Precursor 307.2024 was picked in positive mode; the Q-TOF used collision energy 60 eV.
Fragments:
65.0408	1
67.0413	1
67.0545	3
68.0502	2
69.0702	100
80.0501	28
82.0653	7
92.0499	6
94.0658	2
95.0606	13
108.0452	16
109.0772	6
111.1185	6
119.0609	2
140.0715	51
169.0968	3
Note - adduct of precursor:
[M+H]+
What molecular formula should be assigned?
C17H26N2O3
Report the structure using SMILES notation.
COCc1cc(C2CN(C(=O)C3CCCC(C)(C)C3)C2)no1
